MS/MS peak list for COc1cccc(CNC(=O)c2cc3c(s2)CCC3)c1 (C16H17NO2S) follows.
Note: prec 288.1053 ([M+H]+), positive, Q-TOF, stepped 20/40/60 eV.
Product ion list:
- 65.039	3.2 <C5H5+>
- 77.039	11.3 <C6H5+>
- 78.047	8.9 <C6H6+>
- 91.055	33.3 <C7H7+>
- 106.042	4.4 <C7H6O+>
- 121.065	100.0 <C8H9O+>
- 151.022	37.2 <C8H7OS+>
- 288.106	32.0 <C16H18NO2S+>
